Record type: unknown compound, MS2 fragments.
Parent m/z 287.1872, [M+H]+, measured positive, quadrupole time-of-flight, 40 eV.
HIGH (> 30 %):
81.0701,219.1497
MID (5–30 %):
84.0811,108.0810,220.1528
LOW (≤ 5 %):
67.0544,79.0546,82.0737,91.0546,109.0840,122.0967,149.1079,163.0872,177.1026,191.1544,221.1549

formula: C16H22N4O
smiles: N#CC1(C(=O)N2CCCC2Cn2cccn2)CCCCC1
name: 1-{2-[(1H-pyrazol-1-yl)methyl]pyrrolidine-1-carbonyl}cyclohexane-1-carbonitrile
